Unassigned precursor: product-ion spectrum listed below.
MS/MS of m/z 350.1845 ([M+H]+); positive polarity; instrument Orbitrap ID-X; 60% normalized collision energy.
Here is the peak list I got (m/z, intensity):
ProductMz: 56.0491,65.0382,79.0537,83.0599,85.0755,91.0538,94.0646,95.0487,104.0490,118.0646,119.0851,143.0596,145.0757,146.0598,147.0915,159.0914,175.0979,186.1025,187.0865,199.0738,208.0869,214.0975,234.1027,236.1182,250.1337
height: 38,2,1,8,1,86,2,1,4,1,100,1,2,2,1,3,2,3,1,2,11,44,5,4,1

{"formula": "C21H23N3O2", "groups": "amide, benzene ring, pyrazole", "smiles": "Cc1c(NC(=O)C(C)(C)c2ccccc2)c(=O)n(-c2ccccc2)n1C"}
